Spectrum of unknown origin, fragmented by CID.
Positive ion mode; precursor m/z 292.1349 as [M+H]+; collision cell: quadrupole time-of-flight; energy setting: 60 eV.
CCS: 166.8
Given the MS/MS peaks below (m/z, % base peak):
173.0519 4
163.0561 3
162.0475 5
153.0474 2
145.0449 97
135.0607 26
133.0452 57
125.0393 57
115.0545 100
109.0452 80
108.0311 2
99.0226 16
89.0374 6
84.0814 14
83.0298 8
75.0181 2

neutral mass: 291.1271
precursor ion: C16H19FNO3+
fragments: 145.0449 C10H6F+, 135.0607 C9H8F+, 133.0452 C9H6F+, 115.0545 C9H7+, 109.0452 C7H6F+
diagnostic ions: 109.0452 = fluorobenzyl
formula: C16H18FNO3
groups: carboxylic acid, amide, benzene ring, pyrrolidine, aryl fluoride
smiles: CC1(C(=O)O)CCN(C(=O)C2CC2c2cccc(F)c2)C1
